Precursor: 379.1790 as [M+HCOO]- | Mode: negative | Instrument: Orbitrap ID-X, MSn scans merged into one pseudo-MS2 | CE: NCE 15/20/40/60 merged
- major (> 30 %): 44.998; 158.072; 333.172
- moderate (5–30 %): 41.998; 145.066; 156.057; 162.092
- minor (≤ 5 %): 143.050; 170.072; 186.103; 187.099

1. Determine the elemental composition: C20H22N4O
2. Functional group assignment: amide; benzene ring; pyridine; pyrazole
3. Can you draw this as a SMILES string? Cc1ccccc1CCC(=O)NCc1cncc(-c2ccnn2C)c1
